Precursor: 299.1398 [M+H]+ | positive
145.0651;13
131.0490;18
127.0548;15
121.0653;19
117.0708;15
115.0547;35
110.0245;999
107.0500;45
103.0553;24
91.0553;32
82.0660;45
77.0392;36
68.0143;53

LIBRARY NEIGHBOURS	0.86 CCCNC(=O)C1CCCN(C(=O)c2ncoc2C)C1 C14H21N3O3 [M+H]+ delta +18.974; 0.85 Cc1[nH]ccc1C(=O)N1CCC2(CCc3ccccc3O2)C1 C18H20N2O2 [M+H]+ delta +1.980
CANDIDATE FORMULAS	C11H24Cl2N4O (-0.6 ppm), C17H18N2O3 (+2.6 ppm), C15H23O4P (-2.9 ppm), C11H20F2N2O5 (-5.0 ppm), C12H24F2N2S2 (-8.0 ppm); 33 CHNOPSFCl formulas within 10 ppm
FORMULA	C17H18N2O3
DIAGNOSTIC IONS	91.0553 = benzyl/tropylium, 77.0392 = phenyl
RDBE	10
GROUPS	amide; benzene ring; pyrrolidine
SMILES	Cc1ocnc1C(=O)N1CCC2(CCc3ccccc3O2)C1
INSTRUMENT	Bruker timsTOF Pro 2
COLLISION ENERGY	60 eV
CCS	166.4
